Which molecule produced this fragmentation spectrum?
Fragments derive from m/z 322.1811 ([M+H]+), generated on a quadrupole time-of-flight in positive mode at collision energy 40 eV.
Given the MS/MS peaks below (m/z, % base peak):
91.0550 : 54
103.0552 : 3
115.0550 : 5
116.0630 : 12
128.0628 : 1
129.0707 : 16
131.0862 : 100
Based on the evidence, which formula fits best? C21H23NO2. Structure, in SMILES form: O=C(NC1CC(c2ccccc2)C1)C1(O)CCc2ccccc2C1.
